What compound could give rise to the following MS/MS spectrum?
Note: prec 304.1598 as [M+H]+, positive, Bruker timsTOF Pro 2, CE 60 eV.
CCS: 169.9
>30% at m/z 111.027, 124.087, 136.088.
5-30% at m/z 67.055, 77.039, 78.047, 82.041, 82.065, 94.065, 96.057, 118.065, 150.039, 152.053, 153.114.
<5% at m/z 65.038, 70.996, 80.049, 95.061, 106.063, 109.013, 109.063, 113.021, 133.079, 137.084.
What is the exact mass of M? 303.1518
Write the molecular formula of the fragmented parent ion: C15H22N5S+
Annotate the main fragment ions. 136.088 C7H10N3+, 124.087 C6H10N3+, 111.027 C6H7S+
Propose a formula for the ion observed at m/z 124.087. C6H10N3+
m/z 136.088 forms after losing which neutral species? C8H12N2S
Formula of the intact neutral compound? C15H21N5S
Index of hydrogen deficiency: 8
Which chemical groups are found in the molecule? secondary amine; thiazole
Assigned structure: Cc1nc2c(s1)C(NCc1nnc3n1CCCC3)CCC2
